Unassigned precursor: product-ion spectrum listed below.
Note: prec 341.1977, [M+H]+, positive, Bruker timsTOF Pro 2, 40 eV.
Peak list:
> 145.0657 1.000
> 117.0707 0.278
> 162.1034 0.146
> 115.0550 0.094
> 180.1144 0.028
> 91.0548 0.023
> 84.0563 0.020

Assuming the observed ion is [M+H]+, M is 341.1977 - 1.0073 = 340.1904 Da.
Taking C19H24N4O2 from the 39 candidates at 10 ppm (+1.5 ppm error, RDBE 10).
Taking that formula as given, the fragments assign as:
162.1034 C9H12N3+, loss of C10H13NO2
145.0657 C10H9O+, loss of C9H16N4O
117.0707 C9H9+, loss of C10H16N4O2
115.0550 C9H7+, loss of C10H18N4O2
Annotation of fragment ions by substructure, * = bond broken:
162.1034 *CC1CC(c2nncn2C)CC1*
145.0657 *C(=O)c1cccc2c1CCC2
117.0707 *c1cccc2c1CCC2
115.0550 *c1cccc2c1CCC2
Verdict: Cn1cnnc1C1CC(O)C(CNC(=O)c2cccc3c2CCC3)C1 (formula C19H24N4O2).
